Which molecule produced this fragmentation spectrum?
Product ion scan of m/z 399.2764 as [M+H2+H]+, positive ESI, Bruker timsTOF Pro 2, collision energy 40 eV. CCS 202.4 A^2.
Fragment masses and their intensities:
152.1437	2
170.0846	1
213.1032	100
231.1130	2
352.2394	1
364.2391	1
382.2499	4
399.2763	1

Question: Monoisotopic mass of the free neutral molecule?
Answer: 396.2525
Question: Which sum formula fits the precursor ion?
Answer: C23H35N4O2+
Question: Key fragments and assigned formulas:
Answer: 382.2499 C23H32N3O2+, 213.1032 C13H13N2O+
Question: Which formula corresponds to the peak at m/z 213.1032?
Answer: C13H13N2O+
Question: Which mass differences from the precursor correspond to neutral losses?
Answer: H3N (ammonia) to 382.2499
Question: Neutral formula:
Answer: C23H32N4O2
Question: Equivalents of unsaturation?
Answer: 10
Question: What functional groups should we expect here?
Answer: amide, primary amine, benzene ring, piperidine, pyrazole
Question: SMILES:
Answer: Cc1cc(C)cc(-n2nc(C(=O)N3CCCC(C4CC(N)CCO4)C3)cc2C)c1
Question: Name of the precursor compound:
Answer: 2-{1-[1-(3,5-dimethylphenyl)-5-methyl-1H-pyrazole-3-carbonyl]piperidin-3-yl}oxan-4-amine
